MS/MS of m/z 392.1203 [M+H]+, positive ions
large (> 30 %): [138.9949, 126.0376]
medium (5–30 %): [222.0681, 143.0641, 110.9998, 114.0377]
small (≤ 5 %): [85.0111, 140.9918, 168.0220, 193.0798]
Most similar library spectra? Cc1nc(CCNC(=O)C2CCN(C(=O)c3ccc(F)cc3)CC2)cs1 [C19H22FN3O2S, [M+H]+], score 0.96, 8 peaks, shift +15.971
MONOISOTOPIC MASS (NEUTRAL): 391.1121
Candidate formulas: C14H25ClF3N3S2 (-0.1 ppm), C19H22ClN3O2S (+2.3 ppm), C17H18FN5O3S (+4.1 ppm), C18H19FN3O4P (+8.4 ppm), C15H18ClN9S (+9.2 ppm); 141 CHNOPSFCl formulas within 10 ppm
Molecular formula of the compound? C19H22ClN3O2S
Note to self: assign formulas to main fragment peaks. 222.0681 C12H13ClNO+; 138.9949 C7H4ClO+; 126.0376 C6H8NS+
SMILES: Cc1nc(CCNC(=O)C2CCN(C(=O)c3ccc(Cl)cc3)CC2)cs1
Molecule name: 1-(4-chlorobenzoyl)-N-[2-(2-methyl-1,3-thiazol-4-yl)ethyl]piperidine-4-carboxamide
MS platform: Bruker timsTOF Pro 2
CE: 40 eV
Collision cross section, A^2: 185.3
